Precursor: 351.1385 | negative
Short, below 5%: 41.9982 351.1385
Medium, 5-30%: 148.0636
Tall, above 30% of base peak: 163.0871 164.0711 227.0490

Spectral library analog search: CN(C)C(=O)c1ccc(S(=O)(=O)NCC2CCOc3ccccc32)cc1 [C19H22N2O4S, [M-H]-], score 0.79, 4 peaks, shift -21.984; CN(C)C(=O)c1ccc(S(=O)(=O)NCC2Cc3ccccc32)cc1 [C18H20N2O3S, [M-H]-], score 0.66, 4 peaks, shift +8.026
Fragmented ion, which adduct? [M-H]-
What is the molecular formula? C17H24N2O4S
Determine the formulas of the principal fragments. 227.0490 C9H11N2O3S-
DBE: 7
Elucidated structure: CN(C)C(=O)c1ccc(S(=O)(=O)NC(=O)C2C(C)(C)C2(C)C)cc1
Instrument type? Orbitrap ID-X
Energy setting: 45% (normalized)
